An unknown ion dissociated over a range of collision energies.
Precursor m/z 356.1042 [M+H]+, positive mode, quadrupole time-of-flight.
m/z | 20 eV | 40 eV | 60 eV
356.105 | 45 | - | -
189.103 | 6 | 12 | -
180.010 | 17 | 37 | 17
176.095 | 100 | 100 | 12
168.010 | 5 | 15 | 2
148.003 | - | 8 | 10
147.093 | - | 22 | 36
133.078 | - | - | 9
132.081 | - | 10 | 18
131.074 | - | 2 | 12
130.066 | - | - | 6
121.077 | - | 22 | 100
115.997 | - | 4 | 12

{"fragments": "189.103 C11H13N2O+, 180.010 C6H5F3NS+, 176.095 C10H12N2O+, 168.010 C5H5F3NS+", "formula": "C16H16F3N3OS", "smiles": "O=C1CCCc2cc(NCc3cnc(CC(F)(F)F)s3)ccc2N1"}
